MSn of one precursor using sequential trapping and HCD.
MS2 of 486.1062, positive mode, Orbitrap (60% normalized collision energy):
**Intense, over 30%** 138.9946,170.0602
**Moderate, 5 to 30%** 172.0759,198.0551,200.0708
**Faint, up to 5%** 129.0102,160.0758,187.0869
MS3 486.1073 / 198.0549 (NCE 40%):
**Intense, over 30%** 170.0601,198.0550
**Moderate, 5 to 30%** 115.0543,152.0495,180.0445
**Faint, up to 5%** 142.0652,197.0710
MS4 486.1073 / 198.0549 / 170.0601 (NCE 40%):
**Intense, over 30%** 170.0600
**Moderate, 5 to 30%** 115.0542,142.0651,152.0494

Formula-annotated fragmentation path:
C23H21ClN3O7+, minus C11H13ClN2O5 gives C12H8NO2+, minus CO gives C11H8NO+
1. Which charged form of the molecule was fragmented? [M+H]+
2. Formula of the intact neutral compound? C23H20ClN3O7
3. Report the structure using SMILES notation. O=C(O)CC(NC(=O)C(Cc1cc(=O)[nH]c2ccccc12)NC(=O)c1ccc(Cl)cc1)C(=O)O
